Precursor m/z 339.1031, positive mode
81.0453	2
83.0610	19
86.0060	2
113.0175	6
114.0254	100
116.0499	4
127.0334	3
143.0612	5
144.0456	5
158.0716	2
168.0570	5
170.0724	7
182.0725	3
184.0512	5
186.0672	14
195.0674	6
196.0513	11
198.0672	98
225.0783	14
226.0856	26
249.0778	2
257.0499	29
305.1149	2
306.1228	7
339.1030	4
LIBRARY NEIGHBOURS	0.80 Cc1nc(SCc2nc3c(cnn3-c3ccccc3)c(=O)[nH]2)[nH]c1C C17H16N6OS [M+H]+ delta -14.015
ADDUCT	[M+H]+
NEUTRAL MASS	338.0950
CANDIDATE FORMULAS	C10H19ClF4N4S (+0.9 ppm), C16H14N6OS (+2.5 ppm), C12H19F5O3S (-5.0 ppm), C14H17F3O6 (-5.6 ppm), C8H21F2N4O4PS (-9.2 ppm); 93 CHNOPSFCl formulas within 10 ppm
FORMULA	C16H14N6OS
FRAGMENTS	257.0499 C12H9N4OS+; 226.0856 C12H10N4O+; 225.0783 C12H9N4O+; 196.0513 C11H6N3O+; 195.0674 C11H7N4+; 114.0254 C4H6N2S+; 113.0175 C4H5N2S+; 83.0610 C4H7N2+
SMILES	Cn1ccnc1SCc1nc2c(cnn2-c2ccccc2)c(=O)[nH]1
NAME	6-{[(1-methyl-1H-imidazol-2-yl)sulfanyl]methyl}-1-phenyl-1H,4H,5H-pyrazolo[3,4-d]pyrimidin-4-one
INSTRUMENT	Bruker timsTOF Pro 2
COLLISION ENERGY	40 eV
CCS	173.2
